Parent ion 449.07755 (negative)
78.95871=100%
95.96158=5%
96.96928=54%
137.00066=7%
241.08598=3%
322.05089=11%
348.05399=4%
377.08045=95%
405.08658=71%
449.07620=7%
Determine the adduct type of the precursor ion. [M-H]-. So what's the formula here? C17H16FN6O6P. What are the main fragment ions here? 405.08658 C16H15FN6O4P-; 96.96928 H2O4P-; 95.96158 HO4P-; 78.95871 O3P-. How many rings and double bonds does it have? 13. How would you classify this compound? Phenylpyridines. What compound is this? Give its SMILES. Cn1nnc(-c2ccc(-c3ccc(N4CC(COP(=O)(O)O)OC4=O)cc3F)cn2)n1. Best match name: Tedizolid phosphate. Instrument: Orbitrap ID-X, MSn scans merged into one pseudo-MS2. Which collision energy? stepped or merged NCE 15/20/40/60.
